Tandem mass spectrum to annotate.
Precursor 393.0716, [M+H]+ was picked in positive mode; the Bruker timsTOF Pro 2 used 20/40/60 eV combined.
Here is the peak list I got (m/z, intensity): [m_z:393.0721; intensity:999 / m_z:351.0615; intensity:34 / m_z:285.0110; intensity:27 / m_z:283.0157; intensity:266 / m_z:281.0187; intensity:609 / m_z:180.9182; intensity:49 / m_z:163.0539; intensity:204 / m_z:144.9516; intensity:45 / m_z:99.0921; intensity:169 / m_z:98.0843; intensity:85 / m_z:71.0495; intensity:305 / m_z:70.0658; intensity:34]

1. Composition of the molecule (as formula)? C15H21ClN2O4S2
2. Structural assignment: O=C(CC1CCCO1)N1CCCN(S(=O)(=O)c2ccc(Cl)s2)CC1
